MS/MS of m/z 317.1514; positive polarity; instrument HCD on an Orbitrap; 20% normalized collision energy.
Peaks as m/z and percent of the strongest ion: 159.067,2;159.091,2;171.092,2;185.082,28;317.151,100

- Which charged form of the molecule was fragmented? [M+H]+
- Monoisotopic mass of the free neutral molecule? 316.1436
- what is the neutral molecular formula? C18H16N6
- What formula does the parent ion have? C18H17N6+
- Structure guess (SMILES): c12ccccc1nc(C)n2C1CN(c2ncnc3ncccc23)C1
